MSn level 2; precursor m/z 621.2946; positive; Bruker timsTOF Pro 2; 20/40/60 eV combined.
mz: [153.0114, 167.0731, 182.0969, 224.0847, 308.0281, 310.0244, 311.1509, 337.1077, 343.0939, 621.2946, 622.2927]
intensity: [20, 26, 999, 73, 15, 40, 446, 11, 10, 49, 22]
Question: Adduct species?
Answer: [2M+H]+
Question: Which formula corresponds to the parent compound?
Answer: C17H18N4O2
Question: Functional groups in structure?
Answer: amide; urea; benzene ring; indole
Question: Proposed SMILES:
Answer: O=C1NCC(C(=O)N2CC=C(c3c[nH]c4ccccc34)CC2)N1
